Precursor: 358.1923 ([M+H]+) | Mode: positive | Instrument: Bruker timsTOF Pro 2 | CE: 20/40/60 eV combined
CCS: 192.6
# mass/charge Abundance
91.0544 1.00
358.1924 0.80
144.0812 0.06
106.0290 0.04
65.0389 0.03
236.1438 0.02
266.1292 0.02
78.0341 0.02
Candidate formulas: C13H32N3O4PS (-0.3 ppm), C14H32ClN3O3S (-0.7 ppm), C23H23N3O (+2.6 ppm), C13H21F2N9O (+3.7 ppm), C10H25F2N9OS (-5.8 ppm); 43 CHNOPSFCl formulas within 10 ppm
Chemical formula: C23H23N3O
Which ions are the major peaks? 144.0812 C10H10N+, 106.0290 C6H4NO+, 91.0544 C7H7+
Functional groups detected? amide, tertiary amine, benzene ring, pyridine, pyrrolidine
Annotation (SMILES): c1ncccc1C(=O)NC1CN(Cc2ccccc2)CC1c1ccccc1
